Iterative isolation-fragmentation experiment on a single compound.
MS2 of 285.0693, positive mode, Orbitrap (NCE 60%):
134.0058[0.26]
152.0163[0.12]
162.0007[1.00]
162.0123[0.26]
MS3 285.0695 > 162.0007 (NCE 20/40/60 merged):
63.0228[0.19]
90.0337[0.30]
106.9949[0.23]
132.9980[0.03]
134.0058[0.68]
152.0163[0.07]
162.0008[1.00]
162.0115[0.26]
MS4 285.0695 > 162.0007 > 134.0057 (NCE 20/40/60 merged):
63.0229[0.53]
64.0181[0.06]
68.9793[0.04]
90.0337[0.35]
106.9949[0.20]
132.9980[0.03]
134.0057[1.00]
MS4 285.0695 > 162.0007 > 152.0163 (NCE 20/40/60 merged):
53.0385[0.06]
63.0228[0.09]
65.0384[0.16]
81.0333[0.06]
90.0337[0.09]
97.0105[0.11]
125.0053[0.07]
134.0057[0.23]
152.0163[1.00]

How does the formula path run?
C15H13N2O2S+ -(C7H9NO)-> C8H4NOS+ -(CO)-> C7H4NS+
Adduct	[M+H-H2O]+
Formula	C15H14N2O3S
Smiles	CC(O)(CNC(=O)c1ccc2ncsc2c1)c1ccco1
